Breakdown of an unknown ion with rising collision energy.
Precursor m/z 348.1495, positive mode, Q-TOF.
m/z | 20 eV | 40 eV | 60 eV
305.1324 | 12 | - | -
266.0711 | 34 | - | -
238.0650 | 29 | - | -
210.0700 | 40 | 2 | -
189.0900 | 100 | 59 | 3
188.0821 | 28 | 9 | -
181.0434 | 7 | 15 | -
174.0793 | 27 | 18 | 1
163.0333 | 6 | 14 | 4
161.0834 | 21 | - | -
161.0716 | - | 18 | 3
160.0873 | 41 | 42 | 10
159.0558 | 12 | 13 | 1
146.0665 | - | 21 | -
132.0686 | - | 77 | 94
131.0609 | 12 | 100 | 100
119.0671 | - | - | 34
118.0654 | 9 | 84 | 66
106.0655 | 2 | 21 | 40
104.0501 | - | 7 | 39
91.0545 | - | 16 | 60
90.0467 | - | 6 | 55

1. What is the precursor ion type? [M+H]+
2. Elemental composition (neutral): C16H21N5O2S
3. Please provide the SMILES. O=C(Cn1cnnn1)Nc1cccc(CS(=O)C2CCCCC2)c1
